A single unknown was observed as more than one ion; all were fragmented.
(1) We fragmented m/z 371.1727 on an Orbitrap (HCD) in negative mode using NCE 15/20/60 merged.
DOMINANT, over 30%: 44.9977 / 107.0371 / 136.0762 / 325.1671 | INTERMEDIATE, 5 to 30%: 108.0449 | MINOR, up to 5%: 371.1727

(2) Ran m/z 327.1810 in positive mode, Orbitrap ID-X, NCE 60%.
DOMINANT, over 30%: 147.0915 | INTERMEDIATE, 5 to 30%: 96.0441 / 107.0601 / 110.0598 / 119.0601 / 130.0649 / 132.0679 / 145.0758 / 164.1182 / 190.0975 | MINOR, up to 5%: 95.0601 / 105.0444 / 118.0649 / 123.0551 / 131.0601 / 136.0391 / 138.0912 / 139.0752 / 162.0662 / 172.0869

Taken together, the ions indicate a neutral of 326.1745 from 371.1727 as [M+HCOO]-, 326.1737 from 327.1810 as [M+H]+.
Best-fit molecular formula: C18H22N4O2
What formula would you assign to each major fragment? from the [M+H]+ precursor, 147.0915 C9H11N2+; 145.0758 C9H9N2+; 132.0679 C8H8N2+; 119.0601 C7H7N2+; 96.0441 C5H6NO+
What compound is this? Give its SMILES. CCOc1cccc(NC(=O)NC2CCN(c3ccccn3)C2)c1
